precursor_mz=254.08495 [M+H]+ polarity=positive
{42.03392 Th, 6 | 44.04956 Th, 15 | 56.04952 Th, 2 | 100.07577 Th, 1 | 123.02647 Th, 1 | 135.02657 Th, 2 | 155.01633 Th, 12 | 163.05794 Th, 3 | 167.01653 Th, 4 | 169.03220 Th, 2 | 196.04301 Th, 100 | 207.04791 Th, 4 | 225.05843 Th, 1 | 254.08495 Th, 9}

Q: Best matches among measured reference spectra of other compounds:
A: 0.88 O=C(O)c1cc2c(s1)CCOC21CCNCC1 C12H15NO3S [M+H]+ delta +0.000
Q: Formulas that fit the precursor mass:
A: C12H15NO3S (+1.6 ppm), C10H17F2NS2 (+2.5 ppm), C7H10F3N5O2 (-3.9 ppm), C7H16ClN5OS (+5.0 ppm); 7 CHNOPSFCl formulas within 5 ppm
Q: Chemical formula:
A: C12H15NO3S
Q: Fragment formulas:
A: 207.04791 C11H11O2S+; 196.04301 C9H10NO2S+; 155.01633 C7H7O2S+; 44.04956 C2H6N+; 42.03392 C2H4N+
Q: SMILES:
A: O=C(O)c1cc2c(s1)C1(CCNCC1)OCC2
Q: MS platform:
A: Orbitrap ID-X
Q: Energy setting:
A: NCE 30%
